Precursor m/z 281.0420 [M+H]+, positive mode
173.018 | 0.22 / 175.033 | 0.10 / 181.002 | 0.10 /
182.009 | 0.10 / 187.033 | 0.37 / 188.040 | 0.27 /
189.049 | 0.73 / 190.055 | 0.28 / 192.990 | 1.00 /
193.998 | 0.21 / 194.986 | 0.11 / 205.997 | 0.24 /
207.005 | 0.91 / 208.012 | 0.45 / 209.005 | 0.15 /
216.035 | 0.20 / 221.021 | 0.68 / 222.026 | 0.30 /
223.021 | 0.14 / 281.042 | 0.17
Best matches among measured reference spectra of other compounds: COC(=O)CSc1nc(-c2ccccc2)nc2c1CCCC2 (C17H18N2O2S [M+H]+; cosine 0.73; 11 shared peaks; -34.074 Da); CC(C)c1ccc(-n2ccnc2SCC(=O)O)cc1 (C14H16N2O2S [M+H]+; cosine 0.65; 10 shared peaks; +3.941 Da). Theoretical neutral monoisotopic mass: 280.0340. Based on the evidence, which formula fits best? C12H12N2O2S2. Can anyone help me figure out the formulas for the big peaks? 221.021 C10H9N2S2+; 207.005 C9H7N2S2+; 205.997 C9H6N2S2+; 192.990 C8H5N2S2+; 173.018 C9H5N2S+. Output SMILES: COC(=O)CSc1ncnc2sc3c(c12)CCC3. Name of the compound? methyl 2-{7-thia-9,11-diazatricyclo[6.4.0.0,2,6]dodeca-1(12),2(6),8,10-tetraen-12-ylsulfanyl}acetate. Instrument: Bruker timsTOF Pro 2. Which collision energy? 40 eV. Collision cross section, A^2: 160.4.
